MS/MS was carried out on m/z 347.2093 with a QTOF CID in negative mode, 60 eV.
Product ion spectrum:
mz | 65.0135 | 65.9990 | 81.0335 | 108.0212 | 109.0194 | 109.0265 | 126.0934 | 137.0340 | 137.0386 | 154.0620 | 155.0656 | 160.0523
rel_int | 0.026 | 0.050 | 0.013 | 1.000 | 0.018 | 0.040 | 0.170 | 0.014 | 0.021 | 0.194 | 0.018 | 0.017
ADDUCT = [M-H]-
CANDIDATE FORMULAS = C18H28N4O3 (+1.3 ppm), C12H29N8O2P (+4.2 ppm), C18H31ClF2N2 (+6.3 ppm), C15H32N4O3S (-8.4 ppm); 21 CHNOPSFCl formulas within 10 ppm
FORMULA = C18H28N4O3
PRECURSOR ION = C18H27N4O3-
FRAGMENTS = 154.0620 C6H8N3O2-; 126.0934 C7H12NO-; 108.0212 C4H2N3O-; 65.9990 C3NO-
GROUPS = ester, amide, piperidine, pyrazole
SMILES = CCOC(=O)c1c[nH]n(C2CCN(C(=O)C3CCCCC3)CC2)c1=N
